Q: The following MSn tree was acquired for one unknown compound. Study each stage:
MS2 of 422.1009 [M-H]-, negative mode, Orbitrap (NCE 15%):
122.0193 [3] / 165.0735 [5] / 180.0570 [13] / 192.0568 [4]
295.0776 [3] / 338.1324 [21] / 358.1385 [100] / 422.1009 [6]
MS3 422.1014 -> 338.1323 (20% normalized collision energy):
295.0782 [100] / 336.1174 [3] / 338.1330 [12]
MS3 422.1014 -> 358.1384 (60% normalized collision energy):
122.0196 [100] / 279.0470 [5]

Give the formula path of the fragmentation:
C19H21FN3O3S2- -(FHO2S)-> C19H20N3OS-
C19H21FN3O3S2- -(O2S)-> C19H21FN3OS-
So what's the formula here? C19H22FN3O3S2. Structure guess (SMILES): c1cc(SC(C)C)ccc1CC(=O)Nc1cc2c(cc1F)N(C)S(=O)(=O)N2C.
